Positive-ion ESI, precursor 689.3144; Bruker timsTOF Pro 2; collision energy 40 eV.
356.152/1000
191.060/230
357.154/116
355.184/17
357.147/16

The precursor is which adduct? [2M+Na]+. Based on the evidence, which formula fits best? C16H23N5OS. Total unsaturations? 8. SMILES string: n1(C(C)(C)C)nccc1NC(=O)NCCc1nc2c(s1)CCC2.
